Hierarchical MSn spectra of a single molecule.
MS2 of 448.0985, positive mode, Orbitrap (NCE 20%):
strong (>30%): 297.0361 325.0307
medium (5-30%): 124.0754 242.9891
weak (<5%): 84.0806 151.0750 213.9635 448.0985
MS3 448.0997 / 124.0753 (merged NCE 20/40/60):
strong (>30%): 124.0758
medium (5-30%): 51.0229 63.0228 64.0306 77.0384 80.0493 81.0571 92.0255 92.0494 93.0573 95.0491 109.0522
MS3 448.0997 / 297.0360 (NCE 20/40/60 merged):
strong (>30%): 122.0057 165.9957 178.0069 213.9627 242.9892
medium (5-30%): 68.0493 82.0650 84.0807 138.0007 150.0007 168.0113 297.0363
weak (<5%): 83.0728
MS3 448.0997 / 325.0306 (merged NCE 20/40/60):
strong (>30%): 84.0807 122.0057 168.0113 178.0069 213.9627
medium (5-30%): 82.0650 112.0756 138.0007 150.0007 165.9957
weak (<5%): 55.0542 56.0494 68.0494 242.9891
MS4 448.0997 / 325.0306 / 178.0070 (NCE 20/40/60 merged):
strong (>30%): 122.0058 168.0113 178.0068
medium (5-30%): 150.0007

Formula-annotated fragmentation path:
C20H22N3O5S2+, minus C13H12N2O4S2 gives C7H10NO+
C20H22N3O5S2+, minus C8H9NO2 gives C12H13N2O3S2+
C20H22N3O5S2+, minus C7H9NO gives C13H13N2O4S2+
- Ion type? [M+H]+
- Based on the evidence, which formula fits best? C20H21N3O5S2
- Deduced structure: c1c(S(=O)(=O)N2CCC(C(=O)Nc3cccc(OC)c3)CC2)ccc2[nH]c(=O)sc12
- What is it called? N-(3-methoxyphenyl)-1-[(2-oxo-2,3-dihydro-1,3-benzothiazol-6-yl)sulfonyl]piperidine-4-carboxamide
